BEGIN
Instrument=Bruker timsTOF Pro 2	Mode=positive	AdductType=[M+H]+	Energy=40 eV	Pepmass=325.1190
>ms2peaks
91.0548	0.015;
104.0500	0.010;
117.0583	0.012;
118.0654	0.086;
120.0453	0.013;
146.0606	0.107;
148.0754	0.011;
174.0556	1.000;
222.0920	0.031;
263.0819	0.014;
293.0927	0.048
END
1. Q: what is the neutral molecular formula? C18H16N2O4
2. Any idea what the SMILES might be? COC(=O)c1cccc(NC(=O)c2ccc3c(c2)CCC(=O)N3)c1
